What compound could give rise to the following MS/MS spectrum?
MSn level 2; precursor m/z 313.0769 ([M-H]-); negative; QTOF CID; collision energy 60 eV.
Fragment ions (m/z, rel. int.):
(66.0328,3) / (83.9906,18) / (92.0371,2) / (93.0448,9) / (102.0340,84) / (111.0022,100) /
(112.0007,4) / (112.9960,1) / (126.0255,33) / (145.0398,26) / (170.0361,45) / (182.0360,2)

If [M-H]- is correct, the neutral compound is 313.0769 + 1.0073 = 314.0842 Da.
65 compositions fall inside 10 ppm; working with C15H14N4O2S (+1.4 ppm; RDBE 11).
Main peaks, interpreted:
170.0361 C9H4N3O-, loss of C6H9NOS
145.0398 C8H5N2O-, loss of C7H8N2OS
126.0255 C5H6N2S-, loss of C10H7N2O2
111.0022 C4H3N2S-, loss of C11H10N2O2
102.0340 C7H4N-, loss of C8H9N3O2S
83.9906 C3H2NS-, loss of C12H11N3O2
Possible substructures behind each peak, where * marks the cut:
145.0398 *c1nnc(-c2ccccc2*)o1
126.0255 *Nc1ncc(CC)s1
111.0022 *Cc1cnc(N*)s1
83.9906 *c1cnc(*)s1
Verdict: N-(5-ethyl-1,3-thiazol-2-yl)-2-(5-methyl-1,3,4-oxadiazol-2-yl)benzamide, formula C15H14N4O2S, SMILES Cc1nnc(-c2ccccc2C(=O)Nc2ncc(CC)s2)o1.
Isomeric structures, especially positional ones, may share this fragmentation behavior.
